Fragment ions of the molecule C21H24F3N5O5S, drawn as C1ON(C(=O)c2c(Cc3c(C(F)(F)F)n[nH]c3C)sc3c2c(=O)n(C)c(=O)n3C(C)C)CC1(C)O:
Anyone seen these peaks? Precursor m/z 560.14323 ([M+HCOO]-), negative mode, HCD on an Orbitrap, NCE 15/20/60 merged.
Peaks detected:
over 30%: [514.13608 [C21H23F3N5O5S-]]
5 to 30%: [149.03288 [C5H4F3N2-],273.04434,302.02682,342.03897]
up to 5%: [181.00729,223.05405,312.01770,324.05887,341.03076,440.09943,484.12552]
